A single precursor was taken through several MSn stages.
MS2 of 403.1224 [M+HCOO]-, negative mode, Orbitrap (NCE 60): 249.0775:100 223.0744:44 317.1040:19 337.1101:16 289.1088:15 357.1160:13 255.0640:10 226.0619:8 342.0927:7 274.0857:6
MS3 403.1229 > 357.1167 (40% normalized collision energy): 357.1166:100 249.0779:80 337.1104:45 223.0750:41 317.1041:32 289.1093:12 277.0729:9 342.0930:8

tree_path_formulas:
C19H17F2N4O4- -(CH2O2)-> C18H15F2N4O2-
Question: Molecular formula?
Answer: C18H16F2N4O2
Question: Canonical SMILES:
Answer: Cn1c(=O)[nH]c2ncc(-c3cccc(C(=O)NC4(C(F)F)CC4)c3)cc21
